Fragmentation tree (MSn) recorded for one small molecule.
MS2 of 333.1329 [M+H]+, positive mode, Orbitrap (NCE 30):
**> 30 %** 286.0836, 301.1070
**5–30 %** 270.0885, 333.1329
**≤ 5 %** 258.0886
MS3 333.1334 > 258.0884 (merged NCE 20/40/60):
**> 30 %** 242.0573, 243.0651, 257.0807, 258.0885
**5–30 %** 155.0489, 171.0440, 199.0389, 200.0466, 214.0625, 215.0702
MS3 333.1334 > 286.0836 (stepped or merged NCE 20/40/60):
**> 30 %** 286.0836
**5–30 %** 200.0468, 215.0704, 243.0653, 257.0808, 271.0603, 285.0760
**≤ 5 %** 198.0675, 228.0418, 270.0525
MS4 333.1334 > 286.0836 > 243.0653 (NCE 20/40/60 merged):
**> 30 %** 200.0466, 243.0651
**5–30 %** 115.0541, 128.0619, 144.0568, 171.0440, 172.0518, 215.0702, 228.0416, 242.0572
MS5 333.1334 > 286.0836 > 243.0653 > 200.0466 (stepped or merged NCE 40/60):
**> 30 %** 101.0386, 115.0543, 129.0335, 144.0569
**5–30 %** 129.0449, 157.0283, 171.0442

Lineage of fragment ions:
C18H21O6+ -(C3H7O2)-> C15H14O4+
C18H21O6+ -(C2H7O)-> C16H14O5+ -(C2H3O)-> C14H11O4+ -(C2H3O)-> C12H8O3+
1. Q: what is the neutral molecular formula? C18H20O6
2. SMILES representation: COc1cc(OC)c(-c2cc(C(=O)OC)ccc2OC)c(OC)c1
3. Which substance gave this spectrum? methyl 2',4',6,6'-tetramethoxy[1,1'-biphenyl]-3-carboxylate
